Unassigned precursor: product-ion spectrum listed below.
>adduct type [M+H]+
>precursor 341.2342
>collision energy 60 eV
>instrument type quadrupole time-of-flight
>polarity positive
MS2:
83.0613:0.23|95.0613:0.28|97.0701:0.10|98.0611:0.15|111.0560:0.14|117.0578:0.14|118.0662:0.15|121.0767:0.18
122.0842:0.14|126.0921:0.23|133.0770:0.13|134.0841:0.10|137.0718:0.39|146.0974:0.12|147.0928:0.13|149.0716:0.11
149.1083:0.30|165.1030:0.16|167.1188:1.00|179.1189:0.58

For [M+H]+ the neutral molecule weighs 341.2342 - 1.0073 = 340.2269.
Of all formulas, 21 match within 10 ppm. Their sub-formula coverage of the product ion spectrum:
C17H29FN4O2 -1.6 ppm, 98%
C20H28N4O +1.8 ppm, 98%
C18H33N2O2P -3.1 ppm, 98%
C19H33ClN2O -3.6 ppm, 81%
C17H32N4OS -8.1 ppm, 98%
Tied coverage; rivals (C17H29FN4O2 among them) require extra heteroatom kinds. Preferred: C20H28N4O, +1.8 ppm, RDBE 9.
What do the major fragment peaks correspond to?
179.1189 C10H15N2O+, loss of C10H14N2
167.1188 C9H15N2O+, loss of C11H14N2
165.1030 C9H13N2O+, loss of C11H16N2
149.1083 C9H13N2+, loss of C11H16N2O
137.0718 C7H9N2O+, loss of C13H20N2
126.0921 C7H12NO+, loss of C13H17N3
121.0767 C7H9N2+, loss of C13H20N2O
95.0613 C5H7N2+, loss of C15H22N2O
83.0613 C4H7N2+, loss of C16H22N2O
Each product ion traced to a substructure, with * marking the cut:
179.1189 *CC1CCCOC1c1nccn1C
167.1188 *C1CCCOC1c1nccn1C
165.1030 *C1CCCOC1c1nccn1C
137.0718 *CCOC(*)c1nccn1C
It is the C20H28N4O compound drawn as Cn1ccnc1C1OCCCC1CNCC1(c2ccccn2)CCC1.
